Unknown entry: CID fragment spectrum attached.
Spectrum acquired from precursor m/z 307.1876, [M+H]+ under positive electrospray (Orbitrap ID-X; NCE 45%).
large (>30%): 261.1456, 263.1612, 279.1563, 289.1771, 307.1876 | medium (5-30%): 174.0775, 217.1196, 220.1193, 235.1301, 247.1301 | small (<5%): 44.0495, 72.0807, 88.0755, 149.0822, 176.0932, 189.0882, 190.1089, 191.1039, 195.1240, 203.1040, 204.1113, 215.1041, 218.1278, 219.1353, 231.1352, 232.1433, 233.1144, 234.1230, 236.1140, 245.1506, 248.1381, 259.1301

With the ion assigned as [M+H]+, the free molecule has mass 307.1876 - 1.0073 = 306.1803.
9 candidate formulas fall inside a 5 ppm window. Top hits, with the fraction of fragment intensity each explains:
C14H22N6O2 -0.3 ppm, 99%
C16H25F3O2 -1.1 ppm, 88%
C14H30N2OS2 +1.2 ppm, 83%
C16H25F3O2 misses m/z 220.1193; C14H22N6O2 gets it as C10H14N5O+.
Result: C14H22N6O2 explains the most MS/MS signal at -0.3 ppm, RDBE 7.
The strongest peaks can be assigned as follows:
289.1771 C14H21N6O+, loss of water (H2O)
279.1563 C12H19N6O2+, loss of ethylene (C2H4)
263.1612 C12H19N6O+, loss of C2H4O
261.1456 C12H17N6O+, loss of C2H6O
235.1301 C10H15N6O+, loss of C4H8O
220.1193 C10H14N5O+, loss of morpholine (C4H9NO)
217.1196 C10H13N6+, loss of C4H10O2
Correct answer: CCN(CCO)c1nc(N2CCOCC2)c2cnn(C)c2n1 with formula C14H22N6O2
